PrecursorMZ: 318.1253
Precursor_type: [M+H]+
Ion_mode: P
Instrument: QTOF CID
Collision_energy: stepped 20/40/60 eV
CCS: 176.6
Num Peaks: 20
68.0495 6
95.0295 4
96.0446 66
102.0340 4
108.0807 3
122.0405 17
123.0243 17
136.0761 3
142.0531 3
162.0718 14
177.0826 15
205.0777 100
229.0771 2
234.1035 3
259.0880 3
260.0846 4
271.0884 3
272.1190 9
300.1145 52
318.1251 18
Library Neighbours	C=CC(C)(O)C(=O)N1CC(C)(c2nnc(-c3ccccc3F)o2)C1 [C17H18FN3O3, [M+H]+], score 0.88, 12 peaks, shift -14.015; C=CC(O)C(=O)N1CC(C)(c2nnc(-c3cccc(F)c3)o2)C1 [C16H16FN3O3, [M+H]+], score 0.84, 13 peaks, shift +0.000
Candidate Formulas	C16H16FN3O3 (+1.4 ppm), C10H18F3N3O5 (-5.8 ppm), C16H19ClF3N (+7.0 ppm), C14H16ClN7 (+7.7 ppm); 51 CHNOPSFCl formulas within 10 ppm
Formula	C16H16FN3O3
Fragments	300.1145 C16H15FN3O2+, 205.0777 C11H10FN2O+, 96.0446 C5H6NO+
Groups	amide; alcohol; benzene ring; aryl fluoride
Smiles	C=CC(O)C(=O)N1CC(C)(c2nnc(-c3ccccc3F)o2)C1
